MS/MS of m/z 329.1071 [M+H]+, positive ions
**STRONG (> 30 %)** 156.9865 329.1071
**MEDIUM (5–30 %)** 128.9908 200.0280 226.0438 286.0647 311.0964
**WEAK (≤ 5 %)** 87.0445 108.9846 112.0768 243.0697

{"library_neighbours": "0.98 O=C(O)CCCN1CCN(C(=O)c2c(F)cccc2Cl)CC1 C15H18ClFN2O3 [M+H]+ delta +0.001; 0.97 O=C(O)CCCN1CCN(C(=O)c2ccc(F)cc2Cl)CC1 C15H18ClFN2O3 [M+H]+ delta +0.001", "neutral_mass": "328.0990", "candidate_formulas": "C15H18ClFN2O3 (+2.5 ppm), C10H19Cl2FN6O (+5.1 ppm), C11H14F2N8S (-9.7 ppm); 73 CHNOPSFCl formulas within 10 ppm", "formula": "C15H18ClFN2O3", "precursor_ion": "C15H19ClFN2O3+", "fragments": "311.0964 C15H17ClFN2O2+; 156.9865 C7H3ClFO+; 128.9908 C6H3ClF+", "groups": "carboxylic acid; amide; tertiary amine; benzene ring; piperazine; aryl fluoride; aryl chloride", "smiles": "C(=O)(c1ccc(Cl)cc1F)N1CCN(CCCC(=O)O)CC1", "instrument": "Bruker timsTOF Pro 2", "collision_energy": "20/40/60 eV combined", "ccs": "177.1"}
